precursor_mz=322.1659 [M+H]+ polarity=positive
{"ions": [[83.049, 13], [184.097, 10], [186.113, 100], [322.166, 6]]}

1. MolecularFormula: C17H23NO5
2. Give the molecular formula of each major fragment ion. 186.113 C9H16NO3+, 184.097 C9H14NO3+, 83.049 C5H7O+
3. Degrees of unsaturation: 7
4. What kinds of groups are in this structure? amide; methoxy; benzene ring
5. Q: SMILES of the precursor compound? COc1ccc2c(c1)OCCN(C(=O)COCC1CCOC1)C2
6. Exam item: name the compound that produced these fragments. 1-(8-methoxy-2,3,4,5-tetrahydro-1,4-benzoxazepin-4-yl)-2-[(oxolan-3-yl)methoxy]ethan-1-one
7. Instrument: Bruker timsTOF Pro 2
8. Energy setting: 20 eV
9. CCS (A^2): 175.8
